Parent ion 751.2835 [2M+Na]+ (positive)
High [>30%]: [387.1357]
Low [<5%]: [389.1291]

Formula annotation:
C18H24N2O4S
Instrument:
Bruker timsTOF Pro 2
Which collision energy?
stepped 20/40/60 eV
Collision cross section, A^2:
271.2
